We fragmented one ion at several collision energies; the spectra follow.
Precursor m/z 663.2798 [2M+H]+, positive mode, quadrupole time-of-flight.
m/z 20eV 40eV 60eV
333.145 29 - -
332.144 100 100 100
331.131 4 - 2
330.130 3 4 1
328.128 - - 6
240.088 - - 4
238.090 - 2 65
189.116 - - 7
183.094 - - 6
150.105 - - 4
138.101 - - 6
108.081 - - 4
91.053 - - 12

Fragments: 238.090 C12H16NO2S+, 91.053 C7H7+
Formula: C17H21N3O2S
Name: N-{[3-(piperidine-1-sulfonyl)phenyl]methyl}pyridin-2-amine
Smiles: O=S(=O)(c1cccc(CNc2ccccn2)c1)N1CCCCC1
